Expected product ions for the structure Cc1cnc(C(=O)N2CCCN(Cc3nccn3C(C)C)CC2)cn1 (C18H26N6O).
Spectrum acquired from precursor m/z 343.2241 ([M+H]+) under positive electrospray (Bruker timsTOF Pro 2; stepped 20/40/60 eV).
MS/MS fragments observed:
81.0448 (70), 93.0448 (24), 112.0998 (3), 121.0400 (6), 123.0922 (91), 150.0662 (2), 160.0873 (3), 178.0982 (6), 190.0982 (67), 233.1407 (17), 343.2247 (100)
Ion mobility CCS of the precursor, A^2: 183.4
